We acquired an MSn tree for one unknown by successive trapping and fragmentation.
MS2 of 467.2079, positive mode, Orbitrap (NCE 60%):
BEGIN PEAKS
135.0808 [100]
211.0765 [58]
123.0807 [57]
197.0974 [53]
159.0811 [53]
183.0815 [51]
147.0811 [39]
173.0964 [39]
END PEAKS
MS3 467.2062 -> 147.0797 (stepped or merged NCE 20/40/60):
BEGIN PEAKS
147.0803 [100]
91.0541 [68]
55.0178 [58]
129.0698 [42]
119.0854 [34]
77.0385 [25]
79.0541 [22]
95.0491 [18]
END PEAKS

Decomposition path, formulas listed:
C27H31O7+ -(C17H20O6)-> C10H11O+
1. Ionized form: [M+H]+
2. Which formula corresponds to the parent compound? C27H30O7
3. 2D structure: COC(=O)CC1C2(C)C3=C(C)C(c4ccoc4)CC3OC2C2OC(=O)C3(C)C=CC(=O)C1(C)C23
4. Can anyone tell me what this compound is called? Nimbolide
5. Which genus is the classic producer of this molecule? Azadirachta
